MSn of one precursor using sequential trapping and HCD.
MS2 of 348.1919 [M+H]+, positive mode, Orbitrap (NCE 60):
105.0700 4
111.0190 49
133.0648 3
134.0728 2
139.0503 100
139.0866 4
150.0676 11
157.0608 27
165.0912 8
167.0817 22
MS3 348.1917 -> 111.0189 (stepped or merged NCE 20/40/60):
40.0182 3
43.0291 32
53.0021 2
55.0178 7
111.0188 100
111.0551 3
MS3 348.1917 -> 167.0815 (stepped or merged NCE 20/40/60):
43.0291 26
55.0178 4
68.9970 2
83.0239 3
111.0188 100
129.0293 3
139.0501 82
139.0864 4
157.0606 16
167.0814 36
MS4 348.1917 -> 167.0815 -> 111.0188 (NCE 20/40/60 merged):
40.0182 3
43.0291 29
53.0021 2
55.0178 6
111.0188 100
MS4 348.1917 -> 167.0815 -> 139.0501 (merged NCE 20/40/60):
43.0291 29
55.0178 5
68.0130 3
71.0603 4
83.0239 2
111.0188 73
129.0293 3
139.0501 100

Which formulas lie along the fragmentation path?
C18H26N3O4+ -(C10H15NO2)-> C8H11N2O2+ -(C4H8)-> C4H3N2O2+
C18H26N3O4+ -(C10H15NO2)-> C8H11N2O2+ -(C2H4)-> C6H7N2O2+
Formula	C18H25N3O4
Smiles	CCOc1nn(CC)cc1C(=O)NCCc1ccc(OC)c(OC)c1
